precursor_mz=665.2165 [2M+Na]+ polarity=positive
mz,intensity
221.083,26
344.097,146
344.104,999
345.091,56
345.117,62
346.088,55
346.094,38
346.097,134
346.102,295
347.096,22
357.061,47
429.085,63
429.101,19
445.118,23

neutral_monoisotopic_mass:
321.1132
Formula:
C17H20ClNO3
The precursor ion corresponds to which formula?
C34H40Cl2N2NaO6+
Which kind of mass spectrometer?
Bruker timsTOF Pro 2
Collision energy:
20 eV
Collision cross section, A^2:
235.6
